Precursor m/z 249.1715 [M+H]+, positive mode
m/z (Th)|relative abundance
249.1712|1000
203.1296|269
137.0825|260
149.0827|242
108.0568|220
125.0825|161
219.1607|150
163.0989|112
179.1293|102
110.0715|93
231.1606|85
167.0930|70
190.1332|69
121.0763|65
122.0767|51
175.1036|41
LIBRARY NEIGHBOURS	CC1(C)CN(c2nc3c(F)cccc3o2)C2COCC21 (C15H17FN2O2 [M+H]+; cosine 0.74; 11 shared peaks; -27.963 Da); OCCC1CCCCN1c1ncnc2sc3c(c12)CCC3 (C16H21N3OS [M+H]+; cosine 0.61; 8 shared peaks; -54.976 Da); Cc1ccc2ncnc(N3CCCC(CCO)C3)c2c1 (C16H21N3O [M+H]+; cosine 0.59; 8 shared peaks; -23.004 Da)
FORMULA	C13H20N4O
FRAGMENTS	219.1607 C12H19N4+, 203.1296 C11H15N4+, 179.1293 C9H15N4+, 163.0989 C8H11N4+, 149.0827 C7H9N4+, 137.0825 C6H9N4+, 125.0825 C5H9N4+, 108.0568 C5H6N3+
SMILES	Cc1nnc(N2CC(C)(C)C3COCC32)nc1C
NAME	rac-3-[(3aR,6aS)-3,3-dimethyl-hexahydro-1H-furo[3,4-b]pyrrol-1-yl]-5,6-dimethyl-1,2,4-triazine
INSTRUMENT	Bruker timsTOF Pro 2
COLLISION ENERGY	40 eV
CCS	158.2
